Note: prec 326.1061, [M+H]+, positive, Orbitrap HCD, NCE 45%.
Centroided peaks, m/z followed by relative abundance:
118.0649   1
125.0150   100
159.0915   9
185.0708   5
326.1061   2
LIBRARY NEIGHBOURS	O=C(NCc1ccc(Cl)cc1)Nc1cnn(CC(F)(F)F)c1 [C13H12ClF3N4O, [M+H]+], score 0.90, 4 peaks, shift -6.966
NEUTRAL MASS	325.0982
CANDIDATE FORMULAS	C12H21Cl2F4N (+0.3 ppm), C18H16ClN3O (+1.9 ppm), C8H14ClF2N9O (+3.2 ppm); 28 CHNOPSFCl formulas within 5 ppm
FORMULA	C18H16ClN3O
FRAGMENTS	185.0708 C11H9N2O+; 159.0915 C10H11N2+; 125.0150 C7H6Cl+
RDBE	12
SMILES	Cc1cc(C(=O)NCc2ccc(Cl)cc2)n(-c2ccccc2)n1
NAME	N-[(4-CHLOROPHENYL)METHYL]-3-METHYL-1-PHENYL-1H-PYRAZOLE-5-CARBOXAMIDE
